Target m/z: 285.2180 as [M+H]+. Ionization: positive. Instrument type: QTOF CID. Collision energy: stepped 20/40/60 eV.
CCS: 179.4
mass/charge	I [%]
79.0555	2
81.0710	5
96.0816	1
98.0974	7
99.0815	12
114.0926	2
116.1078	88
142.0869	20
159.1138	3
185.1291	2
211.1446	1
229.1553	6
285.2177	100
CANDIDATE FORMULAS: C15H28N2O3 (+2.6 ppm), C13H25FN6 (-6.2 ppm), C15H28F4 (-7.0 ppm); 4 CHNOPSFCl formulas within 10 ppm
FORMULA: C15H28N2O3
FRAGMENTS: 229.1553 C11H21N2O3+; 142.0869 C7H12NO2+; 116.1078 C6H14NO+; 99.0815 C6H11O+; 98.0974 C6H12N+
NEUTRAL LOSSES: C4H8 (butene) to 229.1553
SMILES: CC(C)(C)OC1CC(NC(=O)N2CCC(CCO)C2)C1
